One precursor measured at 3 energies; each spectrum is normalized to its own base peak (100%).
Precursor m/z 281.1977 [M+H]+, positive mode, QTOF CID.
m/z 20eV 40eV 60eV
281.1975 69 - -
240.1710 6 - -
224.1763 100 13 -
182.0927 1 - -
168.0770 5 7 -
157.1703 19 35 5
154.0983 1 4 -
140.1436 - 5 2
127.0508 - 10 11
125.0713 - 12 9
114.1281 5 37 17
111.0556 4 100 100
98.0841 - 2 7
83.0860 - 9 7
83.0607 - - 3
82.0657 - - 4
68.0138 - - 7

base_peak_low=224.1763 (C12H22N3O+); base_peak_high=111.0556 (C5H7N2O+)
Fragments	224.1763 C12H22N3O+; 157.1703 C9H21N2+; 127.0508 C5H7N2O2+; 125.0713 C6H9N2O+; 114.1281 C7H16N+; 111.0556 C5H7N2O+
Formula	C14H24N4O2
Name	2-(4-methyl-1,2,5-oxadiazol-3-yl)-1-[4-methyl-2-(2-methylpropyl)piperazin-1-yl]ethan-1-one
Smiles	Cc1nonc1CC(=O)N1CCN(C)CC1CC(C)C
